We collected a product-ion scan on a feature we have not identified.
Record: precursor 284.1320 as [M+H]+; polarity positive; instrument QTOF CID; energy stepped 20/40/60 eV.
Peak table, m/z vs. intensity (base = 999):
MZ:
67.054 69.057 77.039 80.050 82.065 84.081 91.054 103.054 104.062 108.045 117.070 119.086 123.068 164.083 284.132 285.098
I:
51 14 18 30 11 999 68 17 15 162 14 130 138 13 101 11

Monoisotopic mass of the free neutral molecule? 283.1242. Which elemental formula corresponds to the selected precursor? C14H22NO3S+. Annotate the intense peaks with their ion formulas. 119.086 C9H11+; 84.081 C5H10N+; 67.054 C5H7+. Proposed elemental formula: C14H21NO3S. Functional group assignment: sulfonamide, benzene ring. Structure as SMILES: Cc1cc(C)c(S(=O)(=O)NCC2CCCO2)c(C)c1.
